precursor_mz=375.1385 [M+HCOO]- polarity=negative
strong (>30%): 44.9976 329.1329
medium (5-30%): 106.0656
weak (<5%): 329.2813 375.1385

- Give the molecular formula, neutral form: C18H22N2O2S
- Which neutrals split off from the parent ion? CH2O2 (formic acid from the adduct) to 329.1329
- 2D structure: Cc1ccccc1NC(=O)NCC1(c2cccs2)CCOCC1
- Which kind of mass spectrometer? Orbitrap ID-X
- Which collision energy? NCE 15
